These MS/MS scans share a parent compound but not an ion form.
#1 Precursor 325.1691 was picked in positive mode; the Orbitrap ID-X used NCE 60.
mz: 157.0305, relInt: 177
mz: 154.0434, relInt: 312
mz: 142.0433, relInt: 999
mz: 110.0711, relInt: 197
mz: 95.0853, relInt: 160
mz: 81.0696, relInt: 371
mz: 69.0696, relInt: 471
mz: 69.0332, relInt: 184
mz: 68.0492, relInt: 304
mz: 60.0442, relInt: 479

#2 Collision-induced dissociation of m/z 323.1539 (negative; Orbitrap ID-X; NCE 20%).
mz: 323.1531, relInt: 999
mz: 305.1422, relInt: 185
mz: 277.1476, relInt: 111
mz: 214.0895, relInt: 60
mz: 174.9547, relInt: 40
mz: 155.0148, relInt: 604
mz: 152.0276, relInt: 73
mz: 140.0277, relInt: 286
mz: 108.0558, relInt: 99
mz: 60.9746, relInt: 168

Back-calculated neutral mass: 324.1618 from 325.1691 as [M+H]+; 324.1612 from 323.1539 as [M-H]-.
Determine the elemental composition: C15H24N4O2S
Which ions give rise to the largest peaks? from the [M+H]+ precursor, 154.0434 C6H8N3S+, 142.0433 C5H8N3S+, 81.0696 C6H9+, 69.0696 C5H9+, 60.0442 C2H6NO+
Enter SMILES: CC1CCCC(NC(=O)C[S+]([O-])c2n[nH]c(C3CC3)n2)C1C
